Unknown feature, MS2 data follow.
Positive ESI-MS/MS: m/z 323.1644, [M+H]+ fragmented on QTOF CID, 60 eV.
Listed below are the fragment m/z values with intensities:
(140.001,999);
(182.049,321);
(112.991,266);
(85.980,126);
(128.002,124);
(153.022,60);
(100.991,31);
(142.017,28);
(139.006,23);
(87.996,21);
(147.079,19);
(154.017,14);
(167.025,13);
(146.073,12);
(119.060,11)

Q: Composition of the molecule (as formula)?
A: C16H23ClN4O
Q: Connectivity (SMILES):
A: CC1(C)CC(CNC(=O)c2nc(N3CCCC3)ncc2Cl)C1
